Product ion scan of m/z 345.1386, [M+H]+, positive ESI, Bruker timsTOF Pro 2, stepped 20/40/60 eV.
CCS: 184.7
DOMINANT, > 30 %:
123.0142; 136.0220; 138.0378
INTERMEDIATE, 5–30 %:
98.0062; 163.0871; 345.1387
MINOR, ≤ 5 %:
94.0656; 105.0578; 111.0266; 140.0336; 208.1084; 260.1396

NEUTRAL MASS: 344.1307
PRECURSOR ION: C17H21N4O2S+
FRAGMENTS: 163.0871 C9H11N2O+, 138.0378 C7H8NS+, 136.0220 C7H6NS+, 123.0142 C6H5NS+, 98.0062 C4H4NS+
FORMULA: C17H20N4O2S
RDBE: 10
GROUPS: amide, aniline nitrogen, pyridine, morpholine, thiazole
NAME: N-[cyclopropyl(1,3-thiazol-2-yl)methyl]-4-(morpholin-4-yl)pyridine-2-carboxamide
SMILES: O=C(NC(c1nccs1)C1CC1)c1cc(N2CCOCC2)ccn1
